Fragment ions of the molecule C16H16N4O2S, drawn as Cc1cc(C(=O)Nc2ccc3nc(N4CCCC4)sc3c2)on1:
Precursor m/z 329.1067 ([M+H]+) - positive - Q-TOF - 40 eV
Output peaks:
strong (>30%): 188.0281 [C9H6N3S+] 204.0232 [C9H6N3OS+] 230.0748 [C12H12N3S+] 246.0700 [C12H12N3OS+] 287.0599 [C13H11N4O2S+] 329.1067 [C16H17N4O2S+]
medium (5-30%): 176.0310 177.0472 [C9H9N2S+] 190.0431 [C9H8N3S+] 219.0824 232.0852 273.1174 [C14H17N4S+]
Ion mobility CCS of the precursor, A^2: 183.4
